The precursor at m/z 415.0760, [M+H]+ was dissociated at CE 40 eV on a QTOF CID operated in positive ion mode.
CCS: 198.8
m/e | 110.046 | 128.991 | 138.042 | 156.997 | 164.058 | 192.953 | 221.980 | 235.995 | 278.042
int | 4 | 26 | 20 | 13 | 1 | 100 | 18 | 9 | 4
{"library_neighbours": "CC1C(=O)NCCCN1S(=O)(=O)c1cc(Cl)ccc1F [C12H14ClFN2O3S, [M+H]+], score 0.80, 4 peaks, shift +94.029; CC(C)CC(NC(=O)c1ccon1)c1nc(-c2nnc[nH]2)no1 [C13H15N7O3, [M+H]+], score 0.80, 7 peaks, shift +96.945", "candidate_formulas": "C15H16ClFN6O3S (+2.4 ppm), C11H17F6N4O2PS (-6.5 ppm), C13H16Cl2N10S (+7.3 ppm); 285 CHNOPSFCl formulas within 10 ppm", "formula": "C15H16ClFN6O3S", "smiles": "CC(C)CC(NS(=O)(=O)c1ccc(F)c(Cl)c1)c1nc(-c2nnc[nH]2)no1"}
